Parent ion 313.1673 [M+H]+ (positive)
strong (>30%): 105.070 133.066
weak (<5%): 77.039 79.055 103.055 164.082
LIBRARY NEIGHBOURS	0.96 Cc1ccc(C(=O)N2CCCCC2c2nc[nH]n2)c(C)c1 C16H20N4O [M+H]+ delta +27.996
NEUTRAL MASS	312.1586
FORMULA	C17H20N4O2
GROUPS	amide, lactam, benzene ring, pyrazole
SMILES	Cc1cccc(C(=O)NC2CCN(c3cnn(C)c3)C2=O)c1C
INSTRUMENT	Bruker timsTOF Pro 2
COLLISION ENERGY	40 eV
